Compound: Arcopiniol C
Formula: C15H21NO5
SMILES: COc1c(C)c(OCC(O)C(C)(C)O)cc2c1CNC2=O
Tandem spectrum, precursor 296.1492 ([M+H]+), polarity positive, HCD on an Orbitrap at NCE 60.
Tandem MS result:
Tall (above 30% of base peak): 43.0178 [C2H3O+]	55.0541 [C4H7+]	91.0541 [C7H7+]	93.0697 [C7H9+]	105.0697 [C8H9+]	118.0650 [C8H8N+]	119.0491 [C8H7O+]	121.0647 [C8H9O+]	133.0522 [C8H7NO+]	145.0650 [C10H9O+]	146.0602 [C9H8NO+]	148.0757 [C9H10NO+]	151.0755 [C9H11O2+]	161.0473 [C9H7NO2+]	173.0477 [C10H7NO2+]	176.0710 [C10H10NO2+]	194.0816 [C10H12NO3+]	206.0818 [C11H12NO3+]. Medium (5-30%): 59.0490 [C3H7O+]	192.0660 [C10H10NO3+].
